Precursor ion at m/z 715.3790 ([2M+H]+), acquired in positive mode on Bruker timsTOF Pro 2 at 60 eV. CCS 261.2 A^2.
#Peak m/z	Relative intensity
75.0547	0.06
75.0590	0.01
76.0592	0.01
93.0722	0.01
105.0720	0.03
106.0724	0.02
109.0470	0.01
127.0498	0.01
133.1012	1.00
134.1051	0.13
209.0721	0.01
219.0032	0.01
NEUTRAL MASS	357.1853
FORMULA	C20H24FN3O2
FRAGMENTS	133.1012 C10H13+; 75.0547 C2H7N2O+
SMILES	Cc1ccc(C)c(C(C)NC(=O)CNC(=O)NCc2ccc(F)cc2)c1
